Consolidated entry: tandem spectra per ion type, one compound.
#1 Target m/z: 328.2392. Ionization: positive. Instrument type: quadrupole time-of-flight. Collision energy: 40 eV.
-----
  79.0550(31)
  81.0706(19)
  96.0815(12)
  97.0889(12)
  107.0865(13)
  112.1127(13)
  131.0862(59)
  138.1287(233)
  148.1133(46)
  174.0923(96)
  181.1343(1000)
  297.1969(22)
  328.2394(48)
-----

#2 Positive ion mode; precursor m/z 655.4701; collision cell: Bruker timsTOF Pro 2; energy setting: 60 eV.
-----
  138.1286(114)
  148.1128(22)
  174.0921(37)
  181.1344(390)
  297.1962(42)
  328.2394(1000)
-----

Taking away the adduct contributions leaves 327.2319 from 328.2392 as [M+H]+; 327.2314 from 655.4701 as [2M+H]+.
Deduce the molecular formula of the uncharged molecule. C20H29N3O
Assigned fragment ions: from the [2M+H]+ precursor, 328.2394 C20H30N3O+, 297.1962 C19H25N2O+, 181.1344 C10H17N2O+, 174.0921 C11H12NO+, 138.1286 C9H16N+
SMILES: CN1C2CCCC1CC(NC(=O)N1CCc3ccccc3CC1)C2
